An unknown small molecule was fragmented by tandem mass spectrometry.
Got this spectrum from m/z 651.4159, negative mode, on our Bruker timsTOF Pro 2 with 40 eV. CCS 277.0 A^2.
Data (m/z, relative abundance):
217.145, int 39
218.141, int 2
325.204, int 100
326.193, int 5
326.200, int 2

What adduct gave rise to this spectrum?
[2M-H]-
What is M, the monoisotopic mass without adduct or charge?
326.2107
Formula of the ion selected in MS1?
C38H51N8O2-
Deduce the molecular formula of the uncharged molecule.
C19H26N4O
Note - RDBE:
9
Please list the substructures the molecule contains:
amide; pyrrolidine
Give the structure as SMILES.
O=C(C=C1CCCC1)N1CC(c2nc(C3CC3)n[nH]2)C(C2CC2)C1
Common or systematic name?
2-cyclopentylidene-1-[(3R,4R)-3-cyclopropyl-4-(3-cyclopropyl-1H-1,2,4-triazol-5-yl)pyrrolidin-1-yl]ethan-1-one
